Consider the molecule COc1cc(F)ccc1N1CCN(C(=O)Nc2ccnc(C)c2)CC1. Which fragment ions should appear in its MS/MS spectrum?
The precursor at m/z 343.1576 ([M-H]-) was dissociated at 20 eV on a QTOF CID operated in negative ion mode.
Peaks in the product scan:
mass = 194.0859, 209.1014, 209.1096, 343.1575
abundance = 42, 50, 67, 100
label = C10H11FN2O-, -, C11H14FN2O-, C18H20FN4O2-
